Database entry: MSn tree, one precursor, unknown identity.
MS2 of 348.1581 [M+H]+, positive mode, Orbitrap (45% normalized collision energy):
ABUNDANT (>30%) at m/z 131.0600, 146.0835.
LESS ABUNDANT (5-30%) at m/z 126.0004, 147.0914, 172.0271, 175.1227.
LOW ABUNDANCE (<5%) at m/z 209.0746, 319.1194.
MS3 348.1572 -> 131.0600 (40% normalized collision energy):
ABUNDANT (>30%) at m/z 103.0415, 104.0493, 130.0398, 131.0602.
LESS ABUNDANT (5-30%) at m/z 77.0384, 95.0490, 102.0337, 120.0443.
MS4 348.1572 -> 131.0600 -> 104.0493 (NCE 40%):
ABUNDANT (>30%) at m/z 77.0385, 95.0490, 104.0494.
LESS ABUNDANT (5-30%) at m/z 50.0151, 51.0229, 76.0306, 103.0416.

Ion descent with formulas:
C17H23ClN5O+ -(C9H16ClN3O)-> C8H7N2+ -(CHN)-> C7H6N+
1. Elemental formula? C17H22ClN5O
2. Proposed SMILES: CCN(CC)c1ccc(C=NNC(=O)c2c(Cl)c(C)nn2C)cc1
